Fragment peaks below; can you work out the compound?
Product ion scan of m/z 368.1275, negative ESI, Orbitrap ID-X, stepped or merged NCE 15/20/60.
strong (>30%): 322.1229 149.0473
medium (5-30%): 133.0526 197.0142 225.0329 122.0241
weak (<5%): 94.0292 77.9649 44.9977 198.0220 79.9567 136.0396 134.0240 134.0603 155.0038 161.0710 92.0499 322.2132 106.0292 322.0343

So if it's [M+HCOO]-, the molecule itself is 368.1275 - 44.9982 = 323.1293 Da.
Formula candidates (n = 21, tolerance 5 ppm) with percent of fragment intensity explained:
C9H22N7O2PS -0.1 ppm, 52%
C10H22ClN7OS -0.6 ppm, 46%
C15H21N3O3S -3.3 ppm, 52%
Coverage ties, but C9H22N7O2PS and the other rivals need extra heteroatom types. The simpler C15H21N3O3S is right (-3.3 ppm; RDBE 7).
Subformula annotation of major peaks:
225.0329 C9H9N2O3S-, loss of C7H13NO2
197.0142 C8H7NO3S-, loss of C8H15N2O2
133.0526 C8H7NO-, loss of C8H15N2O4S
Confirmed: CC(=O)Nc1ccc(S(=O)(=O)N2CC(N3CCCC3)C2)cc1 (C15H21N3O3S).
